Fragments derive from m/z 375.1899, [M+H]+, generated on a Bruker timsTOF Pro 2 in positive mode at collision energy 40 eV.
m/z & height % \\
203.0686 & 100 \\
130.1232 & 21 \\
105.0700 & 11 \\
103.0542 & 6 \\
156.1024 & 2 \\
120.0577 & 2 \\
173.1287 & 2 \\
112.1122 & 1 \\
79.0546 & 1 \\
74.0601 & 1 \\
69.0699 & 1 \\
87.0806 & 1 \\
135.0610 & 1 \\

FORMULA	C18H25F3N2O3
SMILES	c1(C(C)NC(=O)N2CCOC(C)(CC)C2)ccc(OCC(F)(F)F)cc1
NAME	2-ethyl-2-methyl-N-{1-[4-(2,2,2-trifluoroethoxy)phenyl]ethyl}morpholine-4-carboxamide
